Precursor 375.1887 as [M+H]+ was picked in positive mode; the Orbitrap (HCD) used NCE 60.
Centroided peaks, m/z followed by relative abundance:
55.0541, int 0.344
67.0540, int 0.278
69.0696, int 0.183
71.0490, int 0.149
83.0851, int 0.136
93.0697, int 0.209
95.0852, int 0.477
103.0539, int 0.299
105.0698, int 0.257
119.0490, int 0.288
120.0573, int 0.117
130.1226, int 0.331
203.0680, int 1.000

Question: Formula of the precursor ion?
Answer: C18H26F3N2O3+
Question: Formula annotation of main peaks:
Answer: 203.0680 C10H10F3O+; 130.1226 C7H16NO+; 103.0539 C8H7+; 95.0852 C7H11+; 55.0541 C4H7+
Question: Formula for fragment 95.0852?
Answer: C7H11+
Question: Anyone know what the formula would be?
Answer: C18H25F3N2O3
Question: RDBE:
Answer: 6
Question: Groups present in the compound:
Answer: urea, benzene ring, trifluoromethyl
Question: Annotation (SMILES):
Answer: CC(CC1CCOC1)NC(=O)NCc1ccc(COCC(F)(F)F)cc1
